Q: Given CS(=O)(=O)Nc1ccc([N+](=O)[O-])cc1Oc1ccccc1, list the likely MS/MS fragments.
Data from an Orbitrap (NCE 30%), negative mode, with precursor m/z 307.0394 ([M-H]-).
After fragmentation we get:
229.0608 | 1.000 = C12H9N2O3-; 228.0533 | 0.354 = C12H8N2O3-; 78.9854 | 0.222 = CH3O2S-; 198.0552 | 0.043 = C12H8NO2-; 63.9619 | 0.032 = O2S-
